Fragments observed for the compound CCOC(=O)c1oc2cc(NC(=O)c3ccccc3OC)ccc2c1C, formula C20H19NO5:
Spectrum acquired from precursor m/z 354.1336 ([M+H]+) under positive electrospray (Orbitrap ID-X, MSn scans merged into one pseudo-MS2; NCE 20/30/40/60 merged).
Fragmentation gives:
**strong (30-100%)** 77.0385 92.0256 135.0439
**medium (5-30%)** 51.0229 63.0228 64.0307 79.0541 95.0491 354.1334
**weak (0-5%)** 53.0385 105.0335
